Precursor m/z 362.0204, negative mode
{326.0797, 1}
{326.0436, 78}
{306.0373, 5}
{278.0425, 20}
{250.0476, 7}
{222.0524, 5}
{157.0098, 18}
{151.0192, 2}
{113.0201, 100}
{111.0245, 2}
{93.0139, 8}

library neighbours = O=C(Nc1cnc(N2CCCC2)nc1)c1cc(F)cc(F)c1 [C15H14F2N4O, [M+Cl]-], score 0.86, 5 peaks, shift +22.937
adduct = [M+Cl]-
formula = C15H9F4NO3
smiles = N(C(=O)COC(=O)c1ccc(F)cc1F)c1cc(F)cc(F)c1
instrument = Orbitrap ID-X
collision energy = stepped or merged NCE 15/20/60
